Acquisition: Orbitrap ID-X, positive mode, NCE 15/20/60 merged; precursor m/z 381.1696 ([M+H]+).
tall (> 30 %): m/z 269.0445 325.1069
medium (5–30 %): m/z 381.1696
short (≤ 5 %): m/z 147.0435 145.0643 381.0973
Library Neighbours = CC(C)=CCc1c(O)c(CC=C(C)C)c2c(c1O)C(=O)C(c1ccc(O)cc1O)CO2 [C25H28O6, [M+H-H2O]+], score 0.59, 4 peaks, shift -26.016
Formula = C23H24O5
Precursor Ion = C23H25O5+
Fragments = 325.1069 C19H17O5+; 269.0445 C15H9O5+
Neutral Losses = C4H8 (butene) to 325.1069
Class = Benzopyrans
Np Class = Shikimates and Phenylpropanoids; Xanthones
Name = 8-Desoxygartanin
Smiles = C(C=C(C)C)c1c(O)c(CC=C(C)C)c2oc3c(O)cccc3c(=O)c2c1O
Reported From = Garcinia mangostana, Garcinia nigrolineata, Garcinia speciosa and 10 more
